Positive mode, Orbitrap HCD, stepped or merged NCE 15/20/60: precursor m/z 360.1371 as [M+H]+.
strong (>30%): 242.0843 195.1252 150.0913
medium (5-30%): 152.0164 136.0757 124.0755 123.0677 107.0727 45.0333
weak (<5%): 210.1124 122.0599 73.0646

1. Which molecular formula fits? C18H21N3O3S
2. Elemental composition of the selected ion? C18H22N3O3S+
3. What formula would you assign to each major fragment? 242.0843 C11H16NO3S+; 195.1252 C11H17NO2+; 150.0913 C9H12NO+; 107.0727 C7H9N+; 45.0333 C2H5O+
4. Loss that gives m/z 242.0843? C7H6N2
5. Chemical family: Benzimidazoles / Sulfinylbenzimidazoles
6. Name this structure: Rabeprazole
7. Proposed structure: COCCCOc1ccnc(C[S+]([O-])c2nc3ccccc3[nH]2)c1C
